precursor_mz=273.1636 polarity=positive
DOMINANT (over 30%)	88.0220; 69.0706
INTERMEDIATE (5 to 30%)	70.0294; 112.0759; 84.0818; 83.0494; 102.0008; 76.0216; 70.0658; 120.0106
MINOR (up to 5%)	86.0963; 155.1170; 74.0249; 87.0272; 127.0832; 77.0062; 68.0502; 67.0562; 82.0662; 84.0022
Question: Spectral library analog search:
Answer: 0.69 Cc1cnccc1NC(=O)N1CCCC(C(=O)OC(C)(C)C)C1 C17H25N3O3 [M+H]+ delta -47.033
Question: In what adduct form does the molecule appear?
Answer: [M+H]+
Question: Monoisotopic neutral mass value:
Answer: 272.1558
Question: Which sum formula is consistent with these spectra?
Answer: C13H24N2O2S
Question: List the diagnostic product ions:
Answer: 70.0658 = pyrrolinium (proline/pyrrolidine immonium)
Question: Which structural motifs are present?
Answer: urea; pyrrolidine
Question: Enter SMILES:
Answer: CC1CCN(C(=O)N2CCS(=O)C(C)(C)CC2)C1
Question: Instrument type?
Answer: Bruker timsTOF Pro 2
Question: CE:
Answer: 60 eV
Question: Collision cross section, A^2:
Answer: 160.4
